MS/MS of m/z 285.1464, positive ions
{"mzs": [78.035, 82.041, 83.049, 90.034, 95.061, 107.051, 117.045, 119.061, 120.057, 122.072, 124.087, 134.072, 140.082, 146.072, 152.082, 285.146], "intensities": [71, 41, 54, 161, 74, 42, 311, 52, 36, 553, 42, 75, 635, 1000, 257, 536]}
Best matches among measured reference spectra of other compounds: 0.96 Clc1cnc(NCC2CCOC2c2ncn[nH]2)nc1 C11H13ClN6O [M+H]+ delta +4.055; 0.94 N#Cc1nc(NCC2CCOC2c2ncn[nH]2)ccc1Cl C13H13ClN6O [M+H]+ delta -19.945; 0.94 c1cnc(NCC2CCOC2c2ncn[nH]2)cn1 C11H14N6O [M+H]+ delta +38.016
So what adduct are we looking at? [M+H]+
Composition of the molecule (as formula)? C14H16N6O
Write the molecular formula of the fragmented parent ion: C14H17N6O+
Fragment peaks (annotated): 152.082 C7H10N3O+, 146.072 C8H8N3+, 140.082 C6H10N3O+, 134.072 C7H8N3+, 122.072 C6H8N3+, 117.045 C7H5N2+, 90.034 C6H4N+, 78.035 C5H4N+
Structure, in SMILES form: Cc1ccc(NCC2CCOC2c2ncn[nH]2)nc1C#N
Instrument: Bruker timsTOF Pro 2
Energy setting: 20/40/60 eV combined
Collision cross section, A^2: 163.1
